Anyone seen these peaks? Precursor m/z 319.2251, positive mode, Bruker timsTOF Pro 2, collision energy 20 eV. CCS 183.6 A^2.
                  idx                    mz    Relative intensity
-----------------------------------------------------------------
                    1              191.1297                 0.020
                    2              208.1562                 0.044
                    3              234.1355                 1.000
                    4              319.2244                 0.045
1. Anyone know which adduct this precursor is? [M+H]+
2. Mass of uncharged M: 318.2168
3. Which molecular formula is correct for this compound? C16H26N6O
4. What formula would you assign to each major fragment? 234.1355 C11H16N5O+, 208.1562 C10H18N5+
5. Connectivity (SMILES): CNc1cc(N2CCCC2CNC(=O)NCC=C(C)C)ncn1
6. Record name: 1-({1-[6-(methylamino)pyrimidin-4-yl]pyrrolidin-2-yl}methyl)-3-(3-methylbut-2-en-1-yl)urea
